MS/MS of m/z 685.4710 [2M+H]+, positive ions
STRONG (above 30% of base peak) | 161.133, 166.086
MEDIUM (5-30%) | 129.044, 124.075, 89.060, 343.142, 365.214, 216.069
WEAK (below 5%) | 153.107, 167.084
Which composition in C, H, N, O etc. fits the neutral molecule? C21H30N2O2. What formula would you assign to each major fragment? 166.086 C9H12NO2+, 161.133 C12H17+, 124.075 C7H10NO+. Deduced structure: c1(C)onc(C)c1C(C)CC(=O)NCc1c(C)c(C)c(C)c(C)c1C. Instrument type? Bruker timsTOF Pro 2. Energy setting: 60 eV. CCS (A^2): 263.7.
